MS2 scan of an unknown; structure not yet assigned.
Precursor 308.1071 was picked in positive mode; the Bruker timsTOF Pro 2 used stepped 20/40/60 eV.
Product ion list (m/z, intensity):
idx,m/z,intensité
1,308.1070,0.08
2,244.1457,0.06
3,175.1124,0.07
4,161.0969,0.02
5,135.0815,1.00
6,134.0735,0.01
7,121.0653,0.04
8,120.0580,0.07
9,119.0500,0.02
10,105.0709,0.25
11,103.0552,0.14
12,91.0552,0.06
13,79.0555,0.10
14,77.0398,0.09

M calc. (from [M+H]+): 308.1071 - 1.0073 = 307.0998 Da
Even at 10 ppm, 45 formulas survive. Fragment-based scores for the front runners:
C11H18FN3O4S -1.2 ppm, 100%
C14H17N3O3S +2.5 ppm, 100%
C12H22NO4PS -2.9 ppm, 100%
C8H18N7O2PS +5.8 ppm, 100%
Result: C14H17N3O3S (+2.5 ppm, RDBE 8). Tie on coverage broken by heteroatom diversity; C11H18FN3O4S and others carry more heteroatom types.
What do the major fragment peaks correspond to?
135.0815 C9H11O+, loss of C5H7N3O2S
121.0653 C8H9O+, loss of C6H9N3O2S; methoxybenzyl
105.0709 C8H9+, loss of C6H9N3O3S
103.0552 C8H7+, loss of C6H11N3O3S
91.0552 C7H7+, loss of C7H11N3O3S; benzyl/tropylium
79.0555 C6H7+, loss of C8H11N3O3S
77.0398 C6H5+, loss of C8H13N3O3S; phenyl
The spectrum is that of 4-cyclopropyl-3-[2-(4-methoxyphenyl)ethanesulfonyl]-4H-1,2,4-triazole, C14H17N3O3S, SMILES COc1ccc(CCS(=O)(=O)c2nncn2C2CC2)cc1.
